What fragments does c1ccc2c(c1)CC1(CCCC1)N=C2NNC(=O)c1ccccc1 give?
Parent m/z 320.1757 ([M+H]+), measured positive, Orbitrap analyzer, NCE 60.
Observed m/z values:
Abundant (>30%): 105.0333 [C7H5O+]
Less abundant (5-30%): 82.0650,95.0490,119.0603 [C7H7N2+],137.0709 [C7H9N2O+],165.0699 [C13H9+],167.0726 [C12H9N+],167.0858 [C13H11+],182.0965 [C13H12N+],234.1028 [C15H12N3+]
Low abundance (<5%): 156.0807 [C11H10N+],302.1658 [C20H20N3+]
